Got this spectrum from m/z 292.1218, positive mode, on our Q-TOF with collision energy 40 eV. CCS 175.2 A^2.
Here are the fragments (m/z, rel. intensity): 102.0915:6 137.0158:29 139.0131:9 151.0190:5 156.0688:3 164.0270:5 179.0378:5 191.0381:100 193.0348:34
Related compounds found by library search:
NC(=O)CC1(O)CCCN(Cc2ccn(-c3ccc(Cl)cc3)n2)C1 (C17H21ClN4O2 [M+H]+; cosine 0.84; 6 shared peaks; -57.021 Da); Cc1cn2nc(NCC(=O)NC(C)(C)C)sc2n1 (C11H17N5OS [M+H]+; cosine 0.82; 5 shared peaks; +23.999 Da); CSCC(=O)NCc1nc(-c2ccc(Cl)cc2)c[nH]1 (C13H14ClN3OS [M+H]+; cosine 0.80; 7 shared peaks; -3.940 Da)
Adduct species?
[M+H]+
Empirical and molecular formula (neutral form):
C15H18ClN3O
Parent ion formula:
C15H19ClN3O+
Formula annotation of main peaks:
191.0381 C10H8ClN2+, 179.0378 C9H8ClN2+, 102.0915 C5H12NO+
Which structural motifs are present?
amide; benzene ring; imidazole; aryl chloride
Structure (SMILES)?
CC(C)(C)C(=O)NCc1nc(-c2ccc(Cl)cc2)c[nH]1
